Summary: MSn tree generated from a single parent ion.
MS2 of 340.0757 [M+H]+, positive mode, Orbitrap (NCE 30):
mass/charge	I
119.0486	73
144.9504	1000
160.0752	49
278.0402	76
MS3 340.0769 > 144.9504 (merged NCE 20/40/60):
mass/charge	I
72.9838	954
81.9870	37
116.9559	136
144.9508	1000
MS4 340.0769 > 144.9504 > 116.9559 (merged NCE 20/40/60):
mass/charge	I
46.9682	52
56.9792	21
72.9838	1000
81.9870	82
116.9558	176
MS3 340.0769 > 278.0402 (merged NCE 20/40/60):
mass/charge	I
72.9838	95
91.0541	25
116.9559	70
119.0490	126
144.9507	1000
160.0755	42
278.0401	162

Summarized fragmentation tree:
C16H19ClNO3S+ -(C11H17NO2)-> C5H2ClOS+ -(CO)-> C4H2ClS+
C16H19ClNO3S+ -(C2H6O2)-> C14H13ClNOS+
1. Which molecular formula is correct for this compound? C16H18ClNO3S
2. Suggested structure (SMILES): Cc1ccc(C(CNC(=O)c2ccc(Cl)s2)OCCO)cc1
